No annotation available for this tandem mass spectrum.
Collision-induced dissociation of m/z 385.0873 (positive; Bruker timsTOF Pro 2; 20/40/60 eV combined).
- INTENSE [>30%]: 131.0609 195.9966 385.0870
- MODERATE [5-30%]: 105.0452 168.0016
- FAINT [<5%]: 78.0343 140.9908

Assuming [M+H]+, what neutral mass results? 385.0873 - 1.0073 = 384.0800 Da.
Accurate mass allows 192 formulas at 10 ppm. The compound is C19H14ClFN4O2 (+2.8 ppm, 14 rings plus double bonds).
Assigned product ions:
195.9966 C9H4ClFNO+, loss of C10H11N3O
168.0016 C8H4ClFN+, loss of C11H11N3O2
131.0609 C8H7N2+, loss of C11H8ClFN2O2
Proposed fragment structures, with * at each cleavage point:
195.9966 *c1onc(-c2c(F)cccc2Cl)c1*
131.0609 *Cc1cn2ccccc2n1
Top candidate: 3-(2-chloro-6-fluorophenyl)-N-({imidazo[1,2-a]pyridin-2-yl}methyl)-5-methyl-1,2-oxazole-4-carboxamide, C19H14ClFN4O2, SMILES Cc1onc(-c2c(F)cccc2Cl)c1C(=O)NCc1cn2ccccc2n1
